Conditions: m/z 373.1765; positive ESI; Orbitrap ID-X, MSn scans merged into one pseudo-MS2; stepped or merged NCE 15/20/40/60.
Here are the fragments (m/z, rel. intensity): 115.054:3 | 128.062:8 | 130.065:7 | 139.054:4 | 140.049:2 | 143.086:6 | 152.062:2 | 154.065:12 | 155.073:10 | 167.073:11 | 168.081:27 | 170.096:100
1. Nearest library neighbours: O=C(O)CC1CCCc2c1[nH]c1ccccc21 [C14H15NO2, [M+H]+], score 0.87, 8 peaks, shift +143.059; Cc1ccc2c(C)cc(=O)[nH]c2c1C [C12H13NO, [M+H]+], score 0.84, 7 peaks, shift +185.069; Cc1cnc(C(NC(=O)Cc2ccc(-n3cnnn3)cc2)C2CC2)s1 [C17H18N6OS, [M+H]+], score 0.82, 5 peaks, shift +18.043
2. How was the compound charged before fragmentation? [M+H]+
3. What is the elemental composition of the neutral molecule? C21H20N6O
4. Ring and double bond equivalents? 15
5. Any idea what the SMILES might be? C1CCC(NC(=O)C(c2ccccc2)n2cnnn2)c2[nH]c3ccccc3c21
